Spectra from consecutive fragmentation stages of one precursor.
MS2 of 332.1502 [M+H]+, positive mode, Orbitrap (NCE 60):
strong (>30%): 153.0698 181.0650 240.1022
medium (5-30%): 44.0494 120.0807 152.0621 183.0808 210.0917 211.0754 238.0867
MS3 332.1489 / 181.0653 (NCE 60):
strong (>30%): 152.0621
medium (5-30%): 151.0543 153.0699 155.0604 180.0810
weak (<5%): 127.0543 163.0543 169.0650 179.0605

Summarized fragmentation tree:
C18H22NO5+, minus C5H13NO4 gives C13H9O+
formula	C18H21NO5
np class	Alkaloids > Tyrosine alkaloids
smiles	COC1C=CC23c4cc5c(cc4COC2(O)CN(C)C3C1)OCO5
name	Tazettine
